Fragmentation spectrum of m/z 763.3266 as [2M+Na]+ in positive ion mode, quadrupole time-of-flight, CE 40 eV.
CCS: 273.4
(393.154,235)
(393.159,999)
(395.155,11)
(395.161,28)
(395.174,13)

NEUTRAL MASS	370.1693
FORMULA	C21H23FN2O3
PRECURSOR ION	C42H46F2N4NaO6+
